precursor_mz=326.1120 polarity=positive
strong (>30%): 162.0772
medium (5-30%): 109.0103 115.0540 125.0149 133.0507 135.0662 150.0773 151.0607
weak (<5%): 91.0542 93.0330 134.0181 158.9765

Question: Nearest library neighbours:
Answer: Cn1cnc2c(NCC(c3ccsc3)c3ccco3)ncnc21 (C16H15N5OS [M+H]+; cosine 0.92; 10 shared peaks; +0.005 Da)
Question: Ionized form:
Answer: [M+H]+
Question: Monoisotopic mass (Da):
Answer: 325.1038
Question: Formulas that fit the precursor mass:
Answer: C16H18F2NO2P (+1.2 ppm), C13H19F3NO3P (-2.3 ppm), C15H14F3N3O2 (+2.8 ppm), C9H16FN5O7 (+4.1 ppm), C17H15N3O4 (-4.7 ppm); 32 CHNOPSFCl formulas within 5 ppm
Question: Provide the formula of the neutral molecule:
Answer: C15H14F3N3O2
Question: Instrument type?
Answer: Orbitrap ID-X
Question: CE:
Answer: NCE 60
